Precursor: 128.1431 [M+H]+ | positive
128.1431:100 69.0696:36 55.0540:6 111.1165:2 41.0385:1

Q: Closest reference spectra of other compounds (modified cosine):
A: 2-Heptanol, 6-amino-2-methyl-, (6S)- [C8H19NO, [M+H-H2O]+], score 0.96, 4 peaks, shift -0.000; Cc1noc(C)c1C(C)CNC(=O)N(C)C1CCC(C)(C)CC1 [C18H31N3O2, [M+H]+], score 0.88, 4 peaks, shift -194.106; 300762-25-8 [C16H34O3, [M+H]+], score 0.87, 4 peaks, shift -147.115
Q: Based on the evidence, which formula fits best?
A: C8H17N
Q: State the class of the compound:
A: Alkaloids and derivatives
Q: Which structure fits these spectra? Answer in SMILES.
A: CCCC1CCCCN1
Q: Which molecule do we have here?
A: (S)-2-Propylpiperidine
Q: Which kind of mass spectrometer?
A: Orbitrap ID-X
Q: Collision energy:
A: NCE 20%
